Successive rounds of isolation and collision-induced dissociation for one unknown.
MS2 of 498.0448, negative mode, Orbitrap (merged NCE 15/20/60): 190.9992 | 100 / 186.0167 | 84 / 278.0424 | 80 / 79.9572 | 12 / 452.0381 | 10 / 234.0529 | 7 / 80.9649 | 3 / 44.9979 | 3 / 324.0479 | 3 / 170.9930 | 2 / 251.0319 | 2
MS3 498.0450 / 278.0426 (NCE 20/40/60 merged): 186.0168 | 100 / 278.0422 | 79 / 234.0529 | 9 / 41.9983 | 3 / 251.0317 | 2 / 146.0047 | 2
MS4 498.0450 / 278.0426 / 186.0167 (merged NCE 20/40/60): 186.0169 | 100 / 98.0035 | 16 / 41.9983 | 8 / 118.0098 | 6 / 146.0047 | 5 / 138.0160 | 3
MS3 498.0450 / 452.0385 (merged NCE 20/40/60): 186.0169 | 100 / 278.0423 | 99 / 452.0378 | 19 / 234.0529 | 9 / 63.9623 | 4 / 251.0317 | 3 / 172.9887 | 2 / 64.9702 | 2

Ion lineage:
C19H14F6NO6S-, minus CH2O2 gives C18H12F6NO4S-
{"adduct": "[M+HCOO]-", "formula": "C18H13F6NO4S", "class": "Benzene and substituted derivatives / Diphenylethers", "smiles": "N#Cc1c(Oc2cccc(OS(=O)(=O)CCCC(F)(F)F)c2)cccc1C(F)(F)F", "name": "BAY 59-3074"}
